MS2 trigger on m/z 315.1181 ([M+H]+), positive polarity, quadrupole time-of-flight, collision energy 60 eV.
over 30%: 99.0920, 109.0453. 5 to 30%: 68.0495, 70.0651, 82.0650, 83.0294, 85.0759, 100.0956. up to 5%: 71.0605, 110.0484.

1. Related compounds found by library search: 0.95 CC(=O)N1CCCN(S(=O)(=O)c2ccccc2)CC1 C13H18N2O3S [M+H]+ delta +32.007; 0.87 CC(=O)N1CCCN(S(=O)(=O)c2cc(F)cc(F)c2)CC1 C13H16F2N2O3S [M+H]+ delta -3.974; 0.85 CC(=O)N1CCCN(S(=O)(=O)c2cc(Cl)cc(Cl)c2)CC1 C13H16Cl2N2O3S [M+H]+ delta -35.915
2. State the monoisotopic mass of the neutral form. 314.1100
3. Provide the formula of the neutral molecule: C14H19FN2O3S
4. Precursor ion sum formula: C14H20FN2O3S+
5. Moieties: amide, sulfonamide, benzene ring, aryl fluoride
6. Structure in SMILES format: CC(=O)N1CCCN(S(=O)(=O)c2cc(F)ccc2C)CC1
7. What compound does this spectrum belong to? 1-[4-(5-fluoro-2-methylbenzenesulfonyl)-1,4-diazepan-1-yl]ethan-1-one
